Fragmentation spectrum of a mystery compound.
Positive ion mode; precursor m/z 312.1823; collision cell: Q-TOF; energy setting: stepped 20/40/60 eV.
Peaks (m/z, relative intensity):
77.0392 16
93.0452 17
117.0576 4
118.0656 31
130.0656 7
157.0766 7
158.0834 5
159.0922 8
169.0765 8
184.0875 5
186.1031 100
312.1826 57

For [M+H]+ the neutral molecule weighs 312.1823 - 1.0073 = 311.1750.
Note: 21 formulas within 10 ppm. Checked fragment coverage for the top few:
C17H21N5O +1.3 ppm, 98%
C9H25N7O3S +3.4 ppm, 50%
C10H26N5O4P +8.9 ppm, 56%
In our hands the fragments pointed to C17H21N5O: +1.3 ppm, RDBE 10.
Annotated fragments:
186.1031 C11H12N3+, loss of C6H10N2O
169.0765 C11H9N2+, loss of C6H13N3O
159.0922 C10H11N2+, loss of C7H11N3O
93.0452 C5H5N2+, loss of C12H17N3O
77.0392 C6H5+, loss of C11H17N5O; phenyl
Substructures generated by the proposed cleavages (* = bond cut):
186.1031 *CNc1cnn(-c2ccccc2)c1C
159.0922 *c1cnn(-c2ccccc2)c1C
77.0392 *c1ccccc1
The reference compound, CCCCc1noc(CNc2cnn(-c3ccccc3)c2C)n1, has the formula C17H21N5O.
